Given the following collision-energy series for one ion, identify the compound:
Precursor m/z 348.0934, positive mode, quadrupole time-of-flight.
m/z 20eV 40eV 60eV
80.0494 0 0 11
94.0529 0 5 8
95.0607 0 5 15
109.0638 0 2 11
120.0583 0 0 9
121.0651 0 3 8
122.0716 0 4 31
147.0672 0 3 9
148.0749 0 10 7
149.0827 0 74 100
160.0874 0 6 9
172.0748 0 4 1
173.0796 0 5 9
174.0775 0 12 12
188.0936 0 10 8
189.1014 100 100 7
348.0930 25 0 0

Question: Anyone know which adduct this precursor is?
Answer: [M+H]+
Question: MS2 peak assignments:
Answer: 174.0775 C8H8N5+; 95.0607 C5H7N2+
Question: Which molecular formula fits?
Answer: C15H14FN5O2S
Question: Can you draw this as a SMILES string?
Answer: Cc1ccc(-n2nc(C)cc2NS(=O)(=O)c2ccc(F)cc2)nn1
Question: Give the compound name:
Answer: 4-fluoro-N-[3-methyl-1-(6-methylpyridazin-3-yl)-1H-pyrazol-5-yl]benzene-1-sulfonamide
